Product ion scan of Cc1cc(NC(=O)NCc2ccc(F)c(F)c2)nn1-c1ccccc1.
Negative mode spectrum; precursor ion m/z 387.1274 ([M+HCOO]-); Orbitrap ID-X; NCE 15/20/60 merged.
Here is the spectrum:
-----
44.9977|100.0
341.1120|26.0
59.0134|9.8
172.0871|5.0
168.0256|4.9
140.0309|4.9
71.0135|4.1
179.0555|2.7
-----
